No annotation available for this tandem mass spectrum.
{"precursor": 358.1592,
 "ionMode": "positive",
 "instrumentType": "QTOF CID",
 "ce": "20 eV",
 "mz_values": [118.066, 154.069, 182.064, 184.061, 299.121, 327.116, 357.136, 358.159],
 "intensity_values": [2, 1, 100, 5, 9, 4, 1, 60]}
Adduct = [M+H]+
Neutral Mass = 357.1511
Precursor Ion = C19H24N3O2S+
Fragments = 327.116 C18H19N2O2S+, 299.121 C17H19N2OS+, 184.061 C11H8N2O+, 182.064 C9H12NOS+
Neutral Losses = CH5N (methylamine) to 327.116
Formula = C19H23N3O2S
Rdbe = 10
Groups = amide, benzene ring, thiazole
Smiles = CNC(=O)C1Cc2ccccc2N1C(=O)c1sc(CC(C)C)nc1C
